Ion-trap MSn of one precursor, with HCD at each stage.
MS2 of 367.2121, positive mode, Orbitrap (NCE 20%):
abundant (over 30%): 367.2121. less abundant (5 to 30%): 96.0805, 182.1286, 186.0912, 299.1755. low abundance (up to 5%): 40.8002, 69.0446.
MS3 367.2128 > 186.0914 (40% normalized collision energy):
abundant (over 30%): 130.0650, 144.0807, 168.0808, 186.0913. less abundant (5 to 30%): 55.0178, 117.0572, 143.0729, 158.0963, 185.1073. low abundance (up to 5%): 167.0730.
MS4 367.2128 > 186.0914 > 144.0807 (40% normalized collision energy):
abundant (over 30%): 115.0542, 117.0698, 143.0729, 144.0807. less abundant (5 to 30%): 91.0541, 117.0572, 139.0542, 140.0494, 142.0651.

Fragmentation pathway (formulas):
C21H27N4O2+ -(C9H15N3O)-> C12H12NO+ -(C2H2O)-> C10H10N+
In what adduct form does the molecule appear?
[M+H]+
Elemental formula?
C21H26N4O2
SMILES:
c12ccccc1[nH]cc2CCCC(=O)NC1CC(Cn2ccnc2)CC1O
